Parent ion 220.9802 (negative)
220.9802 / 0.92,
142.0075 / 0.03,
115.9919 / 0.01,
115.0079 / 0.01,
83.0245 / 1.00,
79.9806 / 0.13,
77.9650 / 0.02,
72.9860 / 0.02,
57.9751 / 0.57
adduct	[M-H]-
formula	C4H6N4O3S2
fragments	79.9806 H2NO2S-
rdbe	4
class	Thiadiazoles
groups	amide, sulfonamide
smiles	CC(=O)Nc1nnc(S(N)(=O)=O)s1
name	acetazolamide
instrument	Orbitrap ID-X
collision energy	NCE 20%
